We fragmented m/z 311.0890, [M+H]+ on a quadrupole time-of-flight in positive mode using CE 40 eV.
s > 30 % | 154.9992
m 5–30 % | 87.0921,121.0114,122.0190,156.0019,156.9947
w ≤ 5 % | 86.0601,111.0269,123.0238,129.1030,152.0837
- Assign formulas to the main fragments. 154.9992 C7H7S2+, 122.0190 C7H6S+, 121.0114 C7H5S+, 111.0269 C6H7S+, 87.0921 C4H11N2+
- What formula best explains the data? C14H18N2O2S2
- Degree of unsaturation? 7
- Connectivity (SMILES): CC(=O)N1CCN(C(=O)C2SCCc3sccc32)CC1
